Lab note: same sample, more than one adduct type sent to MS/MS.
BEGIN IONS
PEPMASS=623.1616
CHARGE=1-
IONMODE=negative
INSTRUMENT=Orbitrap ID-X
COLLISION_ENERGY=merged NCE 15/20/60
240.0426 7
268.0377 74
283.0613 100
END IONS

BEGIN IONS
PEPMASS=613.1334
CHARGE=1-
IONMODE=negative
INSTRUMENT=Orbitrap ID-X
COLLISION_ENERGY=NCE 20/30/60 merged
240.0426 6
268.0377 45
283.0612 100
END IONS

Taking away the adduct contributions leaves 578.1634 from 623.1616 as [M+HCOO]-, 578.1640 from 613.1334 as [M+Cl]-.
Which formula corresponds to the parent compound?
C27H30O14
Peak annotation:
from the [M+Cl]- precursor, 283.0612 C16H11O5-, 268.0377 C15H8O5-, 240.0426 C14H8O4-
Structural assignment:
COc1cc2c(=O)c(-c3ccc(O)cc3)coc2cc1OC1OC(COC2OCC(O)C(O)C2O)C(O)C(O)C1O
Compound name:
6''-O-xylosyl-glycitin
